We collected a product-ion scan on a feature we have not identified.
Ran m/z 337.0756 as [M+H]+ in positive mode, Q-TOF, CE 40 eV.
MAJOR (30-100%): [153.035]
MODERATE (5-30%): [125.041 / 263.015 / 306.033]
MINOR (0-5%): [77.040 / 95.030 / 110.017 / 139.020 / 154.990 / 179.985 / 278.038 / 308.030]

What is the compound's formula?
C16H14ClFN2O3
Write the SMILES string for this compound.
CNC(=O)c1cc(NC(=O)c2ccc(F)c(OC)c2)ccc1Cl
